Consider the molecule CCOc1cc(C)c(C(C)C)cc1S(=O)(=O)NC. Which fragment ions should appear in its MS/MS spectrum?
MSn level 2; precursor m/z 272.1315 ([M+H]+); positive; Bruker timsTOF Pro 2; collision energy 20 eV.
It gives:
#M/Z, Height [%]
135.0809, 4
149.0964, 3
153.0366, 5
181.0322, 4
182.0392, 3
197.0635, 100
199.0608, 7
223.0790, 6
241.0892, 8
